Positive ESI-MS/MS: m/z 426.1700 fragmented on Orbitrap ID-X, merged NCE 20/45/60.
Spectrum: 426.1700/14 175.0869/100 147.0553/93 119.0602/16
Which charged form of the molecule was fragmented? [M+H]+. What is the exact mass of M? 425.1619. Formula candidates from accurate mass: C13H26F3N3O9 (+1.4 ppm), C22H24ClN5O2 (+2.0 ppm), C20H20F5N5 (-2.7 ppm), C16H32Cl2F3N3S (-4.4 ppm), C12H30ClFN5O6P (+4.9 ppm); 81 CHNOPSFCl formulas within 5 ppm. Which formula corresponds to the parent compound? C22H24ClN5O2. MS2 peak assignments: 175.0869 C10H11N2O+; 147.0553 C8H7N2O+; 119.0602 C7H7N2+. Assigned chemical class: Organoheterocyclic compounds > Benzimidazoles. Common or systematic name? domperidone. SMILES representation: O=c1[nH]c2ccccc2n1CCCN1CCC(n2c(=O)[nH]c3cc(Cl)ccc32)CC1.
